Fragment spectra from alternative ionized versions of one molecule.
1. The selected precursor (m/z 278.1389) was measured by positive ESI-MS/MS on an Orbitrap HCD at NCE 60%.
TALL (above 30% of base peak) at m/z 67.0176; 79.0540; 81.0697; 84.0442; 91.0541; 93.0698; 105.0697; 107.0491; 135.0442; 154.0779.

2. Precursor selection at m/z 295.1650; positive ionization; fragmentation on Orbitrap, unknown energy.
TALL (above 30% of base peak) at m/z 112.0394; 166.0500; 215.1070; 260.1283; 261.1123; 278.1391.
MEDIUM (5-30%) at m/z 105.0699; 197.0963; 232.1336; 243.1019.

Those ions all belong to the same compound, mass 277.1316 from 278.1389 as [M+H]+; 277.1312 from 295.1650 as [M+NH4]+.
1. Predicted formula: C15H19NO4
2. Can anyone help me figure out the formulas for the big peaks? from the [M+H]+ precursor, 135.0442 C8H7O2+, 107.0491 C7H7O+, 105.0697 C8H9+, 91.0541 C7H7+, 79.0540 C6H7+
3. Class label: Prenol lipids / Terpene lactones
4. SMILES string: CC(=CC(=O)CC12C(=O)OC3(C)CCC1CC32)C(N)=O
5. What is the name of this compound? Pinthunamide
